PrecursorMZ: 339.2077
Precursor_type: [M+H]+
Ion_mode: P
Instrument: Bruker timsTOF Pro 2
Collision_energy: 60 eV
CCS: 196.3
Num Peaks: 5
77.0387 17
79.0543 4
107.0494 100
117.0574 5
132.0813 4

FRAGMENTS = 132.0813 C9H10N+, 117.0574 C8H7N+, 107.0494 C7H7O+, 79.0543 C6H7+, 77.0387 C6H5+
FORMULA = C21H26N2O2
SMILES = CC(C)COc1ccc(CNC(=O)C2CCCc3cccnc32)cc1
